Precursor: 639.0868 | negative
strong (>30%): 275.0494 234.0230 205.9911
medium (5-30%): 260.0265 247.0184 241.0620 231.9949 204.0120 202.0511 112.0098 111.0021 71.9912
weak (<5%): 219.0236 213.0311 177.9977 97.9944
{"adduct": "[2M-H]-", "formula": "C14H12N2O5S", "fragments": "275.0494 C13H11N2O3S-, 247.0184 C11H7N2O3S-, 112.0098 C4H4N2S-", "name": "2-{[(2,3-dihydro-1,4-benzodioxin-6-yl)formamido]methyl}-1,3-thiazole-4-carboxylic acid", "smiles": "O=C(NCc1nc(C(=O)O)cs1)c1ccc2c(c1)OCCO2", "instrument": "Bruker timsTOF Pro 2", "collision_energy": "60 eV", "ccs": "234.7"}
